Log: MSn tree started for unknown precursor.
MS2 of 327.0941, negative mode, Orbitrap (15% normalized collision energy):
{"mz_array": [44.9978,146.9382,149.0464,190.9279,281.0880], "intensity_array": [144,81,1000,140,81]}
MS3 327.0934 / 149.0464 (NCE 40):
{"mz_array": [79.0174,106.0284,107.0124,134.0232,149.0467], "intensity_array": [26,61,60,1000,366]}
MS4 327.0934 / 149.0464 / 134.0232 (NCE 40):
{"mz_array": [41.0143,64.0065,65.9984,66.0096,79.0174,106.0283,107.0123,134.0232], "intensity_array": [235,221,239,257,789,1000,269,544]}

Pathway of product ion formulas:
C12H15N4O7-, minus C6H10O6 gives C6H5N4O-, minus CH3 gives C5H2N4O-
What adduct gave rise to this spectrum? [M+HCOO]-. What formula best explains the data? C11H14N4O5. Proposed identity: 1-Methylinosine. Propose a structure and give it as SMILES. Cn1cnc2c(ncn2C2OC(CO)C(O)C2O)c1=O.
